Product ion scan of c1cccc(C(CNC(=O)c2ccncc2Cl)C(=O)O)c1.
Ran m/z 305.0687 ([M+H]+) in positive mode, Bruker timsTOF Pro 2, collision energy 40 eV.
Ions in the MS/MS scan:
big peaks: 113.0033 169.0168. mid-size peaks: 139.9903 140.9979 157.0172. small peaks: 78.0349 135.0553 195.0915.
